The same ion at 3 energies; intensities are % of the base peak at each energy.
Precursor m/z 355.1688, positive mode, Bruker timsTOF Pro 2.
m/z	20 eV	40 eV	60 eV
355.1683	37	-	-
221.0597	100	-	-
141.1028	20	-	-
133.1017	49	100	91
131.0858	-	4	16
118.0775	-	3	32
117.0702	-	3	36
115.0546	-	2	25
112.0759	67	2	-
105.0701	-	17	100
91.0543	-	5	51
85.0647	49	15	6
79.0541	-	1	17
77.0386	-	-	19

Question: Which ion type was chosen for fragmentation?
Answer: [M+H]+
Question: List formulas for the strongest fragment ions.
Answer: 141.1028 C7H13N2O+, 133.1017 C10H13+, 131.0858 C10H11+, 118.0775 C9H10+, 117.0702 C9H9+, 115.0546 C9H7+, 112.0759 C6H10NO+, 85.0647 C5H9O+
Question: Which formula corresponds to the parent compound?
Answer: C17H26N2O4S
Question: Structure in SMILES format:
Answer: Cc1cc(C)c(C)c(S(=O)(=O)NCC(=O)NCC2CCCO2)c1C
